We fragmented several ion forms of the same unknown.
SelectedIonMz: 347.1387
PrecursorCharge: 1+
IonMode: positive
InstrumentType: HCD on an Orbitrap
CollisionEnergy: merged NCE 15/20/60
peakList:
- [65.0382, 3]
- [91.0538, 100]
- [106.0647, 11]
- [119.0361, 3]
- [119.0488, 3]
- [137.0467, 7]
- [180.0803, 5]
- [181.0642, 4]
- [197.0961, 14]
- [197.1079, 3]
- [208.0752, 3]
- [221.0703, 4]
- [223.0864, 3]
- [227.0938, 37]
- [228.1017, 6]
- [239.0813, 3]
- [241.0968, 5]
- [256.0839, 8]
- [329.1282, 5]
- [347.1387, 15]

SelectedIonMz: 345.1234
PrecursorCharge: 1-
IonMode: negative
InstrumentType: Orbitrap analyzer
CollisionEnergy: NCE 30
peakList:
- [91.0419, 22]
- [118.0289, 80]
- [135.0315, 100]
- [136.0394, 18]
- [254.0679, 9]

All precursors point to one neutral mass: 346.1314 from 347.1387 as [M+H]+; 346.1307 from 345.1234 as [M-H]-.
Molecular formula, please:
C21H18N2O3
Fragment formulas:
from the [M+H]+ precursor, 329.1282 C21H17N2O2+; 256.0839 C14H12N2O3+; 137.0467 C7H7NO2+; 106.0647 C7H8N+; 91.0538 C7H7+
Report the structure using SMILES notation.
C(Oc1ccccc1C=NNc1ccccc1C(=O)O)c1ccccc1
